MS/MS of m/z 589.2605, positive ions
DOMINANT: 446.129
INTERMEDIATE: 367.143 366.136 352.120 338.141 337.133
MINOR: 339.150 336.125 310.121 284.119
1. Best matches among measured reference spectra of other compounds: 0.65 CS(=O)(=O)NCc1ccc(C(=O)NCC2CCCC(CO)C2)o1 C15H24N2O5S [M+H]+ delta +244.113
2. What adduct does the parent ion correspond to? [M+H]+
3. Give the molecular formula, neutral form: C28H37FN6O5S
4. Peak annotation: 366.136 C19H17FN5O2+, 352.120 C18H15FN5O2+, 338.141 C18H17FN5O+
5. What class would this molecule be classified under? Diazines / Pyrimidines and pyrimidine derivatives
6. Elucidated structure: COc1ncc(-c2nc(N3CCOCC3)nc3c(CN4CCC(C(C)(C)O)CC4)cc(F)cc23)cc1NS(C)(=O)=O
7. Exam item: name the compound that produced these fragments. linperlisib
8. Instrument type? Orbitrap ID-X
9. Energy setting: 45% (normalized)
